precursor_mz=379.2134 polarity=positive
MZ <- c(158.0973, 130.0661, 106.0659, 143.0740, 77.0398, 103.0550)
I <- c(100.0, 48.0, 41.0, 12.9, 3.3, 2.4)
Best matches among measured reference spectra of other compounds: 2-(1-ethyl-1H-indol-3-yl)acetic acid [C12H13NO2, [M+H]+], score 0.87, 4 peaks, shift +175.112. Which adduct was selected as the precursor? [M+H]+. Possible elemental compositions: C16H31ClF4N2O (+0.1 ppm), C22H26N4O2 (+1.4 ppm), C19H27FN4O3 (-1.6 ppm), C22H34OS2 (+2.7 ppm), C18H22N10 (+8.5 ppm); 52 CHNOPSFCl formulas within 10 ppm. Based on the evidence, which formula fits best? C22H26N4O2. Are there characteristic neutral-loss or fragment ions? 130.0661 = indolylmethyl (quinolinium), 77.0398 = phenyl. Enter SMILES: c1(NC(=O)Cc2cn(CC)c3ccccc23)ccc(CNC(=O)NCC)cc1. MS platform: Bruker timsTOF Pro 2. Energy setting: 60 eV. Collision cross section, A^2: 204.8.
